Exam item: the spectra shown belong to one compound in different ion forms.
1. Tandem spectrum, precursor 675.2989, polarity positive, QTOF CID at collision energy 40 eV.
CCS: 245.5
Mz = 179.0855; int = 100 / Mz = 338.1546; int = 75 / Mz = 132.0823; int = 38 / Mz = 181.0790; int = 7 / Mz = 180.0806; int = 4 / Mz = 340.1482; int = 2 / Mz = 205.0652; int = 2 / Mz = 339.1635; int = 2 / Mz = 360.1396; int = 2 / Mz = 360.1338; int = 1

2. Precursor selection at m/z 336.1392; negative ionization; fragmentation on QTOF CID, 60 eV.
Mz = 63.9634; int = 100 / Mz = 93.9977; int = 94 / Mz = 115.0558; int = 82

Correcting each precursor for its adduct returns 337.1458 from 675.2989 as [2M+H]+, 337.1465 from 336.1392 as [M-H]-.
- what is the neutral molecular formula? C16H23N3O3S
- Exercise: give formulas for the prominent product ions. from the [M-H]- precursor, 115.0558 C9H7-, 93.9977 CH4NO2S-, 63.9634 O2S-
- Resolved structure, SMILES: CNS(=O)(=O)C1CCCN(C(=O)C2(N)Cc3ccccc3C2)C1
